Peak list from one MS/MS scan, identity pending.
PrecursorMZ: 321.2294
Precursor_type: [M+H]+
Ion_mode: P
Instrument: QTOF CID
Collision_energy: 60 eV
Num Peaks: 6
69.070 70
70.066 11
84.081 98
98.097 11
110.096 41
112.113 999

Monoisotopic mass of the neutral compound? 320.2212
How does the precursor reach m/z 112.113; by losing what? C10H15N3O2
Suggest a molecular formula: C17H28N4O2
Structure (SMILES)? O=C(NC1CCC(O)CC1)c1cnn(CCN2CCCCC2)c1
